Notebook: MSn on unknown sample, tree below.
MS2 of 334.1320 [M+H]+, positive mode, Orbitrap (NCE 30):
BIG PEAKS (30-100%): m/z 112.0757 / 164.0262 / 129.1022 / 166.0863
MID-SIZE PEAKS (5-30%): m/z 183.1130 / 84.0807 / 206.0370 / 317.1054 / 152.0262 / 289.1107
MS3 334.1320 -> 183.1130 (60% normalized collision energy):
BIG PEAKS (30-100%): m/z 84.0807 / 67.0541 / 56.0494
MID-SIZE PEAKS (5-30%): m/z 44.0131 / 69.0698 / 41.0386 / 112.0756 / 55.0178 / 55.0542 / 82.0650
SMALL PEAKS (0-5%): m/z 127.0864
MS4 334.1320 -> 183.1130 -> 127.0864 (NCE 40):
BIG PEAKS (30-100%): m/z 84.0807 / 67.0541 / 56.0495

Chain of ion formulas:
C17H21ClN3O2+ -(C8H6ClN)-> C9H15N2O2+ -(C3H4O)-> C6H11N2O+
{"formula": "C17H20ClN3O2", "smiles": "NC(=O)C1CCCN(C(=O)CCn2ccc3cc(Cl)ccc32)C1"}
